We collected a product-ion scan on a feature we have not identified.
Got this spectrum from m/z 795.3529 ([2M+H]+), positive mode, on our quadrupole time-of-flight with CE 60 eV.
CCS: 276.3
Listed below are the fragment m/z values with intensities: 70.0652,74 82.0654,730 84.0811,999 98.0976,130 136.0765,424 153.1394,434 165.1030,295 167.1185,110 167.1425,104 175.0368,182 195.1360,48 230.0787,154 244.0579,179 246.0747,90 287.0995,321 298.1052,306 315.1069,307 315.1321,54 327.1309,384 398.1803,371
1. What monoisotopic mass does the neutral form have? 397.1726
2. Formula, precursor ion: C36H45F6N10O4+
3. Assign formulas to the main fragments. 398.1803 C18H23F3N5O2+; 175.0368 C8H6F3O+; 84.0811 C5H10N+; 82.0654 C5H8N+; 70.0652 C4H8N+
4. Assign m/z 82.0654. C5H8N+
5. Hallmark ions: 84.0811 = tetrahydropyridinium (piperidine type)
6. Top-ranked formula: C18H22F3N5O2
7. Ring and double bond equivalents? 9
8. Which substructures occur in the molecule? amide, secondary amine, benzene ring, piperidine, trifluoromethyl
9. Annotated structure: Cc1c(C(=O)N(C)Cc2cccc(OC(F)(F)F)c2)nnn1C1CCNCC1
